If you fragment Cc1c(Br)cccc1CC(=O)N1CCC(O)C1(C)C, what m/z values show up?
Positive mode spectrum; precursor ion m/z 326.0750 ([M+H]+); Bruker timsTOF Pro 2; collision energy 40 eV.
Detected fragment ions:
mz = 79.055,81.071,98.098,104.063,182.981,228.003,326.076
relative abundance = 4,6,9,3,100,3,2
ann = C6H7+,C6H9+,C6H12N+,C8H8+,C8H8Br+,C9H11BrNO+,C15H21BrNO2+
